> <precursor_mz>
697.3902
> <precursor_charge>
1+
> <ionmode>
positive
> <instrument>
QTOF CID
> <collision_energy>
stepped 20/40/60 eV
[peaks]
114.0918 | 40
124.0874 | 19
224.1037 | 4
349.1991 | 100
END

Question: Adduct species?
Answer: [2M+H]+
Question: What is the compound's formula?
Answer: C16H24N6O3
Question: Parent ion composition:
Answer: C32H49N12O6+
Question: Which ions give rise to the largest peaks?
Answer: 349.1991 C16H25N6O3+, 224.1037 C10H14N3O3+, 124.0874 C6H10N3+, 114.0918 C6H12NO+
Question: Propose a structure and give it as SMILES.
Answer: CCn1nc(C)c(CNC(=O)c2coc(CN3CCC(OC)C3)n2)n1
